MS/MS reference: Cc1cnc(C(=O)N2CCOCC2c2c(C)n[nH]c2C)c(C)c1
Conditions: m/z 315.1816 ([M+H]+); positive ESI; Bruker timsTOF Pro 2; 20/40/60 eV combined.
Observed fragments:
**TALL** 106.0654 / 133.0764 / 177.1029
**MEDIUM** 77.0393 / 79.0548 / 139.0870 / 315.1819
CCS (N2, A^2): 169.8
